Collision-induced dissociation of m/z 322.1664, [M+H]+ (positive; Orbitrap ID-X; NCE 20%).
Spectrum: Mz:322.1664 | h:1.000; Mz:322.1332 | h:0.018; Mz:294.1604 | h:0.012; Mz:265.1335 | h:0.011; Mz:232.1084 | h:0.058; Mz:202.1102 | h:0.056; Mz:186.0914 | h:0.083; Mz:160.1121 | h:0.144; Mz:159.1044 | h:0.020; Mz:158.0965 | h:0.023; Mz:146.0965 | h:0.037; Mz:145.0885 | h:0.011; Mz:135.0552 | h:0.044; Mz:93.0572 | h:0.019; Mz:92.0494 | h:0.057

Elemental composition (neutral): C18H19N5O
What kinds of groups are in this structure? amide, benzene ring, pyridine
Which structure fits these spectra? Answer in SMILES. Cc1ccc(-n2nnc(C(=O)NCc3cccnc3)c2C)c(C)c1
Name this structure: 1-(2,4-dimethylphenyl)-5-methyl-N-(pyridin-3-ylmethyl)-1H-1,2,3-triazole-4-carboxamide
